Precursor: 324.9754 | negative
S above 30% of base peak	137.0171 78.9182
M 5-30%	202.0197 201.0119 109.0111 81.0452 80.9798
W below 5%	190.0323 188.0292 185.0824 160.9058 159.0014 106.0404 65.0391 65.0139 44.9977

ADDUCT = [M-H]-
FORMULA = C11H11BrN4OS
FRAGMENTS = 137.0171 C6H5N2S-; 109.0111 C6H5S-; 81.0452 C4H5N2-; 80.9798 C4HS-; 78.9182 Br-
SMILES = CC(=NNC(=O)c1cc(C)[nH]n1)c1ccc(Br)s1
INSTRUMENT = Orbitrap ID-X
COLLISION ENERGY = NCE 60
